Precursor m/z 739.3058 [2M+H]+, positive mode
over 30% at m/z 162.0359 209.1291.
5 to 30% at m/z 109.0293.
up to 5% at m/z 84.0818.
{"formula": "C20H20FN3O3", "precursor_ion": "C40H41F2N6O6+", "rdbe": "12", "smiles": "Cc1occc1C(=O)NC1CCN(C(=O)c2c[nH]c3cc(F)ccc23)CC1", "instrument": "Bruker timsTOF Pro 2", "collision_energy": "60 eV", "ccs": "269.3"}
